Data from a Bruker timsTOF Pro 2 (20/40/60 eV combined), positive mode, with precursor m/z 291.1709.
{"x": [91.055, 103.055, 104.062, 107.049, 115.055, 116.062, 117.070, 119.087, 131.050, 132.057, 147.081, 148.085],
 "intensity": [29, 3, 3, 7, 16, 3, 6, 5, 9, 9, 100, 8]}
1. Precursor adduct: [M+H]+
2. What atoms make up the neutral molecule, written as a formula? C16H22N2O3
3. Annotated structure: NC(=O)C1C(C)OCCN1CC=Cc1ccccc1OC
